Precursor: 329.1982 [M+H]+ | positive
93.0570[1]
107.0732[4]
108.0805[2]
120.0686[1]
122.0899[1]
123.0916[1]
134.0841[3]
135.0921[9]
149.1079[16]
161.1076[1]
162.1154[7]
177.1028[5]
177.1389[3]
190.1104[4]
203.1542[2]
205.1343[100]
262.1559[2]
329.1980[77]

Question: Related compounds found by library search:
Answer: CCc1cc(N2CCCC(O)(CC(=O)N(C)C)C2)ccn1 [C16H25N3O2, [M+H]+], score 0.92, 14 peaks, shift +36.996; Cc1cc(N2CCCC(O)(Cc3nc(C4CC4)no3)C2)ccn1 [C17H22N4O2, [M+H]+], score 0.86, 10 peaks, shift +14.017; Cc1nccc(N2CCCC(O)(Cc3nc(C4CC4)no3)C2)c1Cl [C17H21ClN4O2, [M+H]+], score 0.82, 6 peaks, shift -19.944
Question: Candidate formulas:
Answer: C15H25FN4O3 (-0.4 ppm), C9H26FN8O2P (+2.7 ppm), C18H24N4O2 (+3.0 ppm), C13H24F4N4O (+7.0 ppm), C12H29ClN4O4 (+9.7 ppm); 28 CHNOPSFCl formulas within 10 ppm
Question: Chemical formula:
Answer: C18H24N4O2
Question: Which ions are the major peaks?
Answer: 205.1343 C12H17N2O+; 190.1104 C11H14N2O+; 177.1028 C10H13N2O+; 162.1154 C10H14N2+; 149.1079 C9H13N2+; 135.0921 C8H11N2+; 107.0732 C7H9N+
Question: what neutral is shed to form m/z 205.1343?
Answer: C6H8N2O
Question: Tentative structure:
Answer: CCc1cc(N2CCCC(O)(Cc3nc(C4CC4)no3)C2)ccn1
Question: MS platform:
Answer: Bruker timsTOF Pro 2
Question: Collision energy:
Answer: stepped 20/40/60 eV
Question: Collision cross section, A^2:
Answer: 181.2
